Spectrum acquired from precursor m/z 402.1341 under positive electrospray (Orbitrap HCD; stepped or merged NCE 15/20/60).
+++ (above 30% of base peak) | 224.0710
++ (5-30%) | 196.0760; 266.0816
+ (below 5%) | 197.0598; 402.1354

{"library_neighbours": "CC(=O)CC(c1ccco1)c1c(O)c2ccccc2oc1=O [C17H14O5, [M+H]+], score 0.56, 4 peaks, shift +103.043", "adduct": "[M+H]+", "neutral_mass": "401.1263", "formula": "C24H19NO5", "fragments": "266.0816 C16H12NO3+, 224.0710 C14H10NO2+, 196.0760 C13H10NO+", "class": "Benzenoids > Phenol esters", "smiles": "CC(=O)Oc1ccc(C2(c3ccc(OC(C)=O)cc3)C(=O)Nc3ccccc32)cc1", "name": "Oxyphenisatin acetate"}
